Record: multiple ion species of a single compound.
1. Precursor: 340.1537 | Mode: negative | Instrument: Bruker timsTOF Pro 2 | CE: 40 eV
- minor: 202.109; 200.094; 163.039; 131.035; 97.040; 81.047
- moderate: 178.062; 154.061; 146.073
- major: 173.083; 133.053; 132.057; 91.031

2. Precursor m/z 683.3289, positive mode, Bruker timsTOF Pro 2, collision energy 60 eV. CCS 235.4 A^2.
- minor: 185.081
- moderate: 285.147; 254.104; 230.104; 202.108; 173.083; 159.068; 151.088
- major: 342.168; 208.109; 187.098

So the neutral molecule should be 341.1610 from 340.1537 as [M-H]-, 341.1608 from 683.3289 as [2M+H]+.
- Provide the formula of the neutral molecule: C16H19N7O2
- Top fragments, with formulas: from the [M-H]- precursor, 173.083 C9H9N4-, 154.061 C6H8N3O2-, 133.053 C6H5N4-, 132.057 C7H6N3-, 91.031 C5H3N2-
- Which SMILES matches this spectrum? Cn1c(N2CCC(Nc3ncnn4cccc34)C2)cc(=O)n(C)c1=O
